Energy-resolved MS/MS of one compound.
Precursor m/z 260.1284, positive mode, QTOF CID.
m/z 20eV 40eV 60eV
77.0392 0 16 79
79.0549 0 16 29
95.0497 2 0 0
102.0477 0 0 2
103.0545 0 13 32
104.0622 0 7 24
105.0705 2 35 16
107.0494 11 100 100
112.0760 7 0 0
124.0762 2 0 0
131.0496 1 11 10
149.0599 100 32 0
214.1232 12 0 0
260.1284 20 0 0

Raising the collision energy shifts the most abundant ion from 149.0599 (C9H9O2+) to 107.0494 (C7H7O+).
adduct: [M+H]+
formula: C15H17NO3
smiles: O=C(O)Cc1ccc(CNC(=O)C2CC=CC2)cc1
